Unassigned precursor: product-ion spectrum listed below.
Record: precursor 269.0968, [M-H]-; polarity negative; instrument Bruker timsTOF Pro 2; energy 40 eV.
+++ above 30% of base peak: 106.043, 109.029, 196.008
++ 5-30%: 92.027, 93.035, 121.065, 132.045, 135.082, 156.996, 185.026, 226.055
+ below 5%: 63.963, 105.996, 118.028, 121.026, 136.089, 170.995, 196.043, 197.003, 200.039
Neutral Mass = 270.1038
Precursor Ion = C12H17N2O3S-
Fragments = 226.055 C10H12NO3S-, 196.008 C8H6NO3S-, 185.026 C8H9O3S-, 156.996 C6H5O3S-, 106.043 C7H6O-
Formula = C12H18N2O3S
Rdbe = 5
Groups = primary amine, sulfonamide, benzene ring
Smiles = CCOc1cccc(S(=O)(=O)NC2CC(N)C2)c1
